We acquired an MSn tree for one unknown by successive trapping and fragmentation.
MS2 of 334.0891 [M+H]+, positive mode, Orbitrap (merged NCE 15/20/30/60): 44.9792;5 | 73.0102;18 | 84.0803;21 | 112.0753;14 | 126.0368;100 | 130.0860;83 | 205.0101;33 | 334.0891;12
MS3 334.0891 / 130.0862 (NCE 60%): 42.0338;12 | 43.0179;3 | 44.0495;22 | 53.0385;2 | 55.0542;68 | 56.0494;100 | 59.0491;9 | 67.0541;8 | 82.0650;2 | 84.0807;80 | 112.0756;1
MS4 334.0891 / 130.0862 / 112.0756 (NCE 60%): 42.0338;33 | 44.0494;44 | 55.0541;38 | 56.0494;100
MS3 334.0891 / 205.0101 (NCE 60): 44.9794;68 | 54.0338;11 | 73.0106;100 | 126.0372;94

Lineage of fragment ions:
C12H20N3O4S2+, minus C6H8N2O2S2 gives C6H12NO2+, minus H2O gives C6H10NO+
C12H20N3O4S2+, minus C6H11NO2 gives C6H9N2O2S2+
Formula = C12H19N3O4S2
Smiles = Cc1csc(C(C)NS(=O)(=O)N2CCCC(C(=O)O)C2)n1
